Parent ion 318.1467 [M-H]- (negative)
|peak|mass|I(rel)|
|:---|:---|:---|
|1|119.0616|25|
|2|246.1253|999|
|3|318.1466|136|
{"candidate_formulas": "C16H21N3O4 (+2.4 ppm), C19H20F3N (-2.5 ppm), C16H22ClN5 (-7.5 ppm); 30 CHNOPSFCl formulas within 10 ppm", "formula": "C16H21N3O4", "precursor_ion": "C16H20N3O4-", "groups": "carboxylic acid, amide, pyrimidine", "smiles": "O=C(O)CCN(C(=O)c1ccnc(C2CC2)n1)C1CCOCC1", "instrument": "Bruker timsTOF Pro 2", "collision_energy": "20 eV"}
